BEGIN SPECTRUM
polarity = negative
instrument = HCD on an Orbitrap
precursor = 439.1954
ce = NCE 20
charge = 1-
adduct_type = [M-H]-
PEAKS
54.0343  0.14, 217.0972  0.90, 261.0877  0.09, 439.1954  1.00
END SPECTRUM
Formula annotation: C21H27F3N4O3
Structure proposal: COc1ccc(OC)c(-c2cc(C(=O)NCC3CCN(CC(F)(F)F)CC3)n(C)n2)c1
